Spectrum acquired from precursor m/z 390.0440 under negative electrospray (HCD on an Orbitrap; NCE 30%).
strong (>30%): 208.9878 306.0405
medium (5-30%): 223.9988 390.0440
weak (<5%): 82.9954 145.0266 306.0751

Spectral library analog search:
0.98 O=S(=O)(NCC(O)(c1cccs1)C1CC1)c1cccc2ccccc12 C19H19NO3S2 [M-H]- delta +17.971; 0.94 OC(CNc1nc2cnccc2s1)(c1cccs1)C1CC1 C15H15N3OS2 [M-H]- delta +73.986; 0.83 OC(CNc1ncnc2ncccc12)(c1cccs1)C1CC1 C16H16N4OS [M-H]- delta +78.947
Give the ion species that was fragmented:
[M-H]-
Based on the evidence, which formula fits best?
C16H16F3NO3S2
Can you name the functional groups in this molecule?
alcohol; sulfonamide; benzene ring; thiophene; trifluoromethyl
SMILES:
O=S(=O)(NCC(O)(c1cccs1)C1CC1)c1cccc(C(F)(F)F)c1
